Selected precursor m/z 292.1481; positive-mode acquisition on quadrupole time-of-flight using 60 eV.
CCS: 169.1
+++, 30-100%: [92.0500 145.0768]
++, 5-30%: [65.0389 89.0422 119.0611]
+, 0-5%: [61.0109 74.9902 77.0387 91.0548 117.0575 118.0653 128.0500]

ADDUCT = [M+H]+
FORMULA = C15H21N3OS
SMILES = CCC(CC(=O)NC(C)c1nc2ccccc2[nH]1)SC
NAME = N-[(1S)-1-(1H-1,3-benzodiazol-2-yl)ethyl]-3-(methylsulfanyl)pentanamide
